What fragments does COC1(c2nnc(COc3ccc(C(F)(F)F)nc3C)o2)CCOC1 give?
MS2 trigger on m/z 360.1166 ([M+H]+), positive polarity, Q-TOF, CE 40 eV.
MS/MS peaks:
m/z | intensity | Annotation
:-: | :-: | :-:
235.109 | 999 | 
127.124 | 168 | 
125.034 | 81 | C5H5N2O2+
85.054 | 70 | 
Ion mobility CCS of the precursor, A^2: 199.6
